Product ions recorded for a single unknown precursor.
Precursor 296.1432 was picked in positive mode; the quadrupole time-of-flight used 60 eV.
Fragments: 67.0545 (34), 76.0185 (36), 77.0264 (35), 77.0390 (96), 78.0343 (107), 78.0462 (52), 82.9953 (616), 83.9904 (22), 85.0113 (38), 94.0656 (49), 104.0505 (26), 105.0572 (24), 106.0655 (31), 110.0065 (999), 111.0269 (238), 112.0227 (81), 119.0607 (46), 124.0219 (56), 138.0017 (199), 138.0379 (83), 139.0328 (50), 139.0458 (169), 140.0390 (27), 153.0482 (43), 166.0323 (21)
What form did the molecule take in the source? [M+H]+. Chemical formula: C14H21N3O2S. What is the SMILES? CCCNC(=O)CN(C)C(=O)c1ccnc(SCC)c1.
